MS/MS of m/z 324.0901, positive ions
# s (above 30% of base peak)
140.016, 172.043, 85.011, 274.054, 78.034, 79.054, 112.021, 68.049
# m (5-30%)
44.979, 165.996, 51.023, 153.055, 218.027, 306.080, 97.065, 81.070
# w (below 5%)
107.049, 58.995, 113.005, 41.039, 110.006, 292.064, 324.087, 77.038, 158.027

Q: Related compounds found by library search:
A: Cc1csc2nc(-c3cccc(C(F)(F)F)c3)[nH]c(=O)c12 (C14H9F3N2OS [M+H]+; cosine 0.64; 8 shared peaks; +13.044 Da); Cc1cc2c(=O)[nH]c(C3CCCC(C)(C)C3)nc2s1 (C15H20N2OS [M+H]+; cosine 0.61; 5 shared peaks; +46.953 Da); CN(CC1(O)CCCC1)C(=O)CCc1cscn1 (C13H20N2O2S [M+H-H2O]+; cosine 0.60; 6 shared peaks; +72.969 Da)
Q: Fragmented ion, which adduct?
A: [M+H]+
Q: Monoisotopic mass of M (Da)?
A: 323.0827
Q: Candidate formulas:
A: C10H16Cl2FN7 (0.0 ppm), C9H16F3NO8 (+0.1 ppm), C15H17NO5S (+0.2 ppm); 34 CHNOPSFCl formulas within 5 ppm
Q: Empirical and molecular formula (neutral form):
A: C15H17NO5S
Q: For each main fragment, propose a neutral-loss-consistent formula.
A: 274.054 C14H12NO3S+, 172.043 C7H10NO2S+, 140.016 C6H6NOS+
Q: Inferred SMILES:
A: O=C(O)C1CC=CCC1C(=O)Nc1sc(C)cc1C(=O)OC
Q: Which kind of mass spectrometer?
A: Orbitrap ID-X, MSn scans merged into one pseudo-MS2
Q: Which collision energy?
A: stepped or merged NCE 15/20/40/60
